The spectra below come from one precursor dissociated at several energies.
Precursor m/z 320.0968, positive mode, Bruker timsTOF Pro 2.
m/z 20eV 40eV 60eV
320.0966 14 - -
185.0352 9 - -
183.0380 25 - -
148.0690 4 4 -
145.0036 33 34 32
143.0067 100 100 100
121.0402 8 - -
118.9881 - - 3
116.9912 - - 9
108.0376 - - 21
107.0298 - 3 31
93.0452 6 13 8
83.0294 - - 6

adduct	[M+H]+
formula	C16H15ClFN3O
smiles	Fc1cccc(Cl)c1CN(C(=O)c1cnc(C)cn1)C1CC1
